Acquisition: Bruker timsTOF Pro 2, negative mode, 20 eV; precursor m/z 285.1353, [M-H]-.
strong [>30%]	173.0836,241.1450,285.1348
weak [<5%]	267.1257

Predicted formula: C15H18N4O2. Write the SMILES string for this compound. CNc1nc(N2CCCC(C(=O)O)C2)nc2ccccc12.
